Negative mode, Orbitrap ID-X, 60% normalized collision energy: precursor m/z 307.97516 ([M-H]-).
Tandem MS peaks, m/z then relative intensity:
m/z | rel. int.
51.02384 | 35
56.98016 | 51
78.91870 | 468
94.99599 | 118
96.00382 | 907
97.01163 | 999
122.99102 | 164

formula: C13H12BrNOS
fragments: 97.01163 C5H5S-, 96.00382 C5H4S-, 78.91870 Br-
smiles: Cc1cc(NC(=O)Cc2cccs2)ccc1Br
